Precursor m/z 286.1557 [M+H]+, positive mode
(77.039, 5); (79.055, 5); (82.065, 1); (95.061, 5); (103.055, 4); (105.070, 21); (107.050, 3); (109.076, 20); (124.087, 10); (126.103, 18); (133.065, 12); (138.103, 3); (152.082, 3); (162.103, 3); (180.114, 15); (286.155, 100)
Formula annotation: C16H19N3O2
Proposed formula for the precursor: C16H20N3O2+
What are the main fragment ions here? 180.114 C9H14N3O+; 133.065 C9H9O+; 126.103 C6H12N3+; 124.087 C6H10N3+; 109.076 C6H9N2+; 105.070 C8H9+; 95.061 C5H7N2+; 79.055 C6H7+
Which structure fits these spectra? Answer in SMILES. Cc1nn(C)c(C)c1NC(=O)C1COc2ccccc2C1
MS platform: Bruker timsTOF Pro 2
Energy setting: stepped 20/40/60 eV
Collision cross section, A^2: 167.5
